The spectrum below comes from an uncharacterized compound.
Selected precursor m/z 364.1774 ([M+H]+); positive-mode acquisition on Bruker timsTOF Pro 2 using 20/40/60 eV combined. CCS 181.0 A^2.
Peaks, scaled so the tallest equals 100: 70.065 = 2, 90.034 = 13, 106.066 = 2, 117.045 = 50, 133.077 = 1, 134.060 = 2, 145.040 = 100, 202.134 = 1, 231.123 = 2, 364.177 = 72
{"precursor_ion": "C20H22N5O2+", "fragments": "145.040 C8H5N2O+, 117.045 C7H5N2+, 90.034 C6H4N+", "formula": "C20H21N5O2", "smiles": "c1cc(C(=O)N2CCC(NC(=O)CCc3cccnc3)C2)c2cn[nH]c2c1", "name": "N-[(3R)-1-(1H-indazole-4-carbonyl)pyrrolidin-3-yl]-3-(pyridin-3-yl)propanamide"}
